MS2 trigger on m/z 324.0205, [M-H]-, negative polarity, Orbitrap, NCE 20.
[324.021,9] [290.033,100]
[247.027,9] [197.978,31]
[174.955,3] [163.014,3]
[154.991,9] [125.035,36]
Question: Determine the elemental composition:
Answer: C13H12ClN3O3S
Question: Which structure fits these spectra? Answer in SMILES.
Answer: O=C(CSCc1cc(=O)[nH]c(=O)[nH]1)Nc1ccc(Cl)cc1
